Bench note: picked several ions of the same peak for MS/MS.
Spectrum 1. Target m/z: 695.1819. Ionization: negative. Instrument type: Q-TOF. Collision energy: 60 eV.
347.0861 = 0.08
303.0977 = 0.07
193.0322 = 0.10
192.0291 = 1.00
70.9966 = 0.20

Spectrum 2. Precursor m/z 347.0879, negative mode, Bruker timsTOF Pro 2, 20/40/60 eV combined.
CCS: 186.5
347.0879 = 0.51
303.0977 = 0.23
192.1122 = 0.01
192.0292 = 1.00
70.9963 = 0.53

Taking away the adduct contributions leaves 348.0946 from 695.1819 as [2M-H]-, 348.0952 from 347.0879 as [M-H]-.
Question: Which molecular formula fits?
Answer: C17H17FN2O3S
Question: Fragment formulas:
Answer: from the [M-H]- precursor, 303.0977 C16H16FN2OS-; 192.0292 C10H7FNS-
Question: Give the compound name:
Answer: 1-[2-(4-fluorophenyl)-4-methyl-1,3-thiazole-5-carbonyl]piperidine-3-carboxylic acid
Question: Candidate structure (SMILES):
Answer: Cc1nc(-c2ccc(F)cc2)sc1C(=O)N1CCCC(C(=O)O)C1
